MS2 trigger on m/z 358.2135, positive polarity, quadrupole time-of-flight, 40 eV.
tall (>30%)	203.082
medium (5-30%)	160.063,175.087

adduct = [M+H]+
formula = C20H27N3O3
rdbe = 9
groups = amide; lactam; aniline nitrogen; benzene ring; piperidine
smiles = CC1C(=O)Nc2cc(C(=O)N3CCC(C4CCCO4)CC3)ccc2N1C
